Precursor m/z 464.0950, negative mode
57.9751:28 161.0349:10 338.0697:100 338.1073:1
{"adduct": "[M-H]-", "formula": "C23H20ClN5O2S", "rdbe": "16", "name": "N-(3-{[2-(5-CHLORO-1H-INDOL-3-YL)ETHYL]CARBAMOYL}PHENYL)-5-CYCLOPROPYL-1,3,4-THIADIAZOLE-2-CARBOXAMIDE", "smiles": "O=C(NCCc1c[nH]c2ccc(Cl)cc12)c1cccc(NC(=O)c2nnc(C3CC3)s2)c1", "instrument": "Orbitrap ID-X", "collision_energy": "NCE 30"}
